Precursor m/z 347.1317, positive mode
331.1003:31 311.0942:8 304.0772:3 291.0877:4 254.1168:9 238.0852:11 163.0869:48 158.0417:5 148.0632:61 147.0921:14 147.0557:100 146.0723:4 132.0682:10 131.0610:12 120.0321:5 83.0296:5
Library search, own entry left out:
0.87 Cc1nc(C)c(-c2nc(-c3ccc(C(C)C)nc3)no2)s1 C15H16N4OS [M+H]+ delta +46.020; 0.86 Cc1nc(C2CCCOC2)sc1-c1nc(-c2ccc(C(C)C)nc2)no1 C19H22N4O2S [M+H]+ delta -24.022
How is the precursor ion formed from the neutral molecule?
[M+H]+
Write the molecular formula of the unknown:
C17H16F2N4O2
Top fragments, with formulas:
331.1003 C16H13F2N4O2+; 311.0942 C16H12FN4O2+; 304.0772 C14H10F2N4O2+; 291.0877 C16H11N4O2+; 158.0417 C7H6F2NO+
Predicted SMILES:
CC(C)c1ccc(-c2noc(-c3ccnc(OCC(F)F)c3)n2)cn1
Instrument:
Bruker timsTOF Pro 2
CE:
60 eV
Collision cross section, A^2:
191.3
